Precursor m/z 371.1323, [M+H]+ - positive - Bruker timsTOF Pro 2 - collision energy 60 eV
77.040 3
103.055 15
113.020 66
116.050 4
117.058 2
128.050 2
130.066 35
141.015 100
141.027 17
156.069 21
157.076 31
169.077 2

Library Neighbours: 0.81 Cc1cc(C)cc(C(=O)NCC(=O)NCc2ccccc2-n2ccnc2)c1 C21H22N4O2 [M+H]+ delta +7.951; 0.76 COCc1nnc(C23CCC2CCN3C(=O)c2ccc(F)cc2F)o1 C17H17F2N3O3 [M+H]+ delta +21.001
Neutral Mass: 370.1241
Formula: C19H16F2N4O2
Smiles: O=C(CNC(=O)c1ccc(F)c(F)c1)NCc1ccccc1-n1ccnc1
